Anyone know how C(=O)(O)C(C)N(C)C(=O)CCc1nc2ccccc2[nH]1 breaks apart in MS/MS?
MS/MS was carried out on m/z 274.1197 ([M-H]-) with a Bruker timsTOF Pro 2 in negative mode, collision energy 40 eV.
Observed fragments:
m_z: [143.061, 102.055, 171.056, 130.054, 117.046, 171.062, 131.056]
i: [100, 32, 11, 5, 4, 3, 3]
CCS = 163.1
